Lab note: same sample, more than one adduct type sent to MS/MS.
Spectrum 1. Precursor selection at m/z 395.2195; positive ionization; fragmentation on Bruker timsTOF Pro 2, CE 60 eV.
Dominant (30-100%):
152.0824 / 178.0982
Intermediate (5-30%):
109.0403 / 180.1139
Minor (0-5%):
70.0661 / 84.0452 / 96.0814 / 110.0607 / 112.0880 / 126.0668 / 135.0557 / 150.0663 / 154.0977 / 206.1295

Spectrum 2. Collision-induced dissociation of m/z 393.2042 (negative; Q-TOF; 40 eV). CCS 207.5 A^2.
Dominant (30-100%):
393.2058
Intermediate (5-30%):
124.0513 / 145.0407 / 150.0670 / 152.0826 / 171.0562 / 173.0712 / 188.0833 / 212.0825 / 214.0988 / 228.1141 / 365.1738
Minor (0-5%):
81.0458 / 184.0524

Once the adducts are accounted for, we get 394.2122 from 395.2195 as [M+H]+, 394.2115 from 393.2042 as [M-H]-.
{"formula": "C21H26N6O2", "fragments": "from the [M+H]+ precursor, 206.1295 C11H16N3O+; 180.1139 C9H14N3O+; 178.0982 C9H12N3O+; 152.0824 C7H10N3O+; 109.0403 C5H5N2O+", "smiles": "CCOc1cc(C)nc(N2CCN(C(C)c3nc4ccccc4c(=O)[nH]3)CC2)n1"}
